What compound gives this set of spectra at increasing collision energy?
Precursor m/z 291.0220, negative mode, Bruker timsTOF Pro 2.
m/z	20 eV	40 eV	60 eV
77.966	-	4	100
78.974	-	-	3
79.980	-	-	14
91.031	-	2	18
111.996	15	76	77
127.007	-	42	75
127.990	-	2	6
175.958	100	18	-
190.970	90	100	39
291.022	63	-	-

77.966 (NO2S-) becomes the base peak at high energy, while 175.958 (C5H3ClNO2S-) holds that role at low energy.
Question: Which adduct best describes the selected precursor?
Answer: [M-H]-
Question: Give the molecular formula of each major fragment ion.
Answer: 190.970 C5H4ClN2O2S-, 175.958 C5H3ClNO2S-, 111.996 C5H3ClN-, 79.980 H2NO2S-, 77.966 NO2S-
Question: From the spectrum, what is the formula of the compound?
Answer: C10H13ClN2O4S
Question: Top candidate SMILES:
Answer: CCCC(NS(=O)(=O)c1cncc(Cl)c1)C(=O)O
